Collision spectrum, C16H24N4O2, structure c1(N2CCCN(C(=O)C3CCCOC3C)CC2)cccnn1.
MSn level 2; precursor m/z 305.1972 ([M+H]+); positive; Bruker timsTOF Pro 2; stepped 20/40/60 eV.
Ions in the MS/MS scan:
m/z | 99.079 | 122.072 | 136.088 | 162.103 | 179.129 | 305.198
abundance | 17 | 13 | 18 | 14 | 72 | 100
Ion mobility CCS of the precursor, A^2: 166.8
